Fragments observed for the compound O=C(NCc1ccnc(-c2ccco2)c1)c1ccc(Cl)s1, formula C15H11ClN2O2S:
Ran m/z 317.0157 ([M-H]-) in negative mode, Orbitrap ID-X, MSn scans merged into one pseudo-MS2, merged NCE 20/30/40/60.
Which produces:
mz=41.003; intensity=3; annotation=C2HO- / mz=44.998; intensity=7 / mz=49.008; intensity=6; annotation=C4H- / mz=80.980; intensity=100; annotation=C4HS- / mz=116.957; intensity=85; annotation=C4H2ClS- / mz=144.045; intensity=14; annotation=C9H6NO- / mz=199.051; intensity=79; annotation=C11H7N2O2- / mz=281.039; intensity=5; annotation=C15H9N2O2S- / mz=317.015; intensity=12; annotation=C15H10ClN2O2S-
